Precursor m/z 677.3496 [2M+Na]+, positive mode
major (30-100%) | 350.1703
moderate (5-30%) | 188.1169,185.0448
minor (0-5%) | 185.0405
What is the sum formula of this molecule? C16H21N7O
Annotate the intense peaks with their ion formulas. 350.1703 C16H21N7NaO+; 188.1169 C9H15N3Na+
Annotation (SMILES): Cn1nc(C2CCCC2)cc1NC(=O)Nc1ccn(CCC#N)n1
Which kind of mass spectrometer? Bruker timsTOF Pro 2
Energy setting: 20/40/60 eV combined
Collision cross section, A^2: 271.3
